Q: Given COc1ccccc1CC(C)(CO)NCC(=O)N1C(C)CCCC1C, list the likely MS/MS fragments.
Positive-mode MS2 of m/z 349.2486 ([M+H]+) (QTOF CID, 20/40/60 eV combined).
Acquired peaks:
large: [349.249 [C20H33N2O3+] 171.150 [C9H19N2O+] 121.065 [C8H9O+] 114.128 [C7H16N+] 91.055 [C7H7+]]
medium: [208.134 [C12H18NO2+]]
small: [161.096 [C11H13O+] 93.070 [C7H9+]]
Ion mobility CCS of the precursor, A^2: 188.3
